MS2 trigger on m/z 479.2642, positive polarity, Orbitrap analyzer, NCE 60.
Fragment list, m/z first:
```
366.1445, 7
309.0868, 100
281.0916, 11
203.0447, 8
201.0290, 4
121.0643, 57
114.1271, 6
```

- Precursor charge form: [M+H]+
- Neutral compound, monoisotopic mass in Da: 478.2580
- Precursor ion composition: C27H35N4O4+
- Identify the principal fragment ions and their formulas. 309.0868 C17H13N2O4+, 281.0916 C16H13N2O3+, 121.0643 C8H9O+
- Which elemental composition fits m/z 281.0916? C16H13N2O3+
- m/z 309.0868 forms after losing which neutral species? C10H22N2
- Composition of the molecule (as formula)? C27H34N4O4
- RDBE: 13
- What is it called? N-(3-(2-ethylpiperidin-1-yl)propyl)-3-(4-methoxybenzyl)-2,4-dioxo-1,2,3,4-tetrahydroquinazoline-7-carboxamide
- Best-matching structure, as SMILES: CCC1CCCCN1CCCNC(=O)c1ccc2c(=O)n(Cc3ccc(OC)cc3)c(=O)[nH]c2c1
